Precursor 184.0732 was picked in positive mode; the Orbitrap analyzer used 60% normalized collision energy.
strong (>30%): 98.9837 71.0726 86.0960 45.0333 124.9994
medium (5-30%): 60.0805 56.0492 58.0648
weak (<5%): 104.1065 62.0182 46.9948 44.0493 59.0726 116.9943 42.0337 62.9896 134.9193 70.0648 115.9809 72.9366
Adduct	[M]+
Formula	C5H15NO4P+
Fragments	98.9837 H4O4P+; 86.0960 C5H12N+; 71.0726 C4H9N+
Diagnostic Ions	104.1065 = choline; 60.0805 = protonated trimethylamine; 58.0648 = dimethyliminium
Class	Organonitrogen compounds
Smiles	C[N+](C)(C)CCOP(=O)(O)O
Name	phosphocholine
Main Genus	Homo
